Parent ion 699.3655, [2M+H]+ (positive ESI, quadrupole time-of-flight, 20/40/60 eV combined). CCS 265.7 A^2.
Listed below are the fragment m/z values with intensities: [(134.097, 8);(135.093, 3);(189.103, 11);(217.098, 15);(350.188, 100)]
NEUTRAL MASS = 349.1790
FORMULA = C21H23N3O2
FRAGMENTS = 350.188 C21H24N3O2+; 217.098 C12H13N2O2+; 189.103 C11H13N2O+; 135.093 C8H11N2+; 134.097 C9H12N+
SMILES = CCc1ccc(N2CC(C(=O)N3CCCc4ncccc43)CC2=O)cc1
NAME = 1-(4-ethylphenyl)-4-(1,2,3,4-tetrahydro-1,5-naphthyridine-1-carbonyl)pyrrolidin-2-one
